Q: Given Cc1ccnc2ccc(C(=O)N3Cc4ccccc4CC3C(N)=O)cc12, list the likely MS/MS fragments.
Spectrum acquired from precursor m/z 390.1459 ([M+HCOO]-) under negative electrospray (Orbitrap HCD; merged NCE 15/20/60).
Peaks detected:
        Mass           RA          ion
     344.141           43  C21H18N3O2-
     301.135            2   C20H17N2O-
     185.071            4    C11H9N2O-
      44.998          100
      41.998            9         CNO-
